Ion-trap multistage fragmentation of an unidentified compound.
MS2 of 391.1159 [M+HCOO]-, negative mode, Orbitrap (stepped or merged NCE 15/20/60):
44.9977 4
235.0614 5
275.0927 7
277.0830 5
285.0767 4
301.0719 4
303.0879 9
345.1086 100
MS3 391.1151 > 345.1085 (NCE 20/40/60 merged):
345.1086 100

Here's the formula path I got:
C19H15N6O4- -(CH2O2)-> C18H13N6O2-
Question: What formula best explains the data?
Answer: C18H14N6O2
Question: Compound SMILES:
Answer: n1c(N)nc2nc(-c3cccc(O)c3)c(-c3cccc(O)c3)nc2c1N
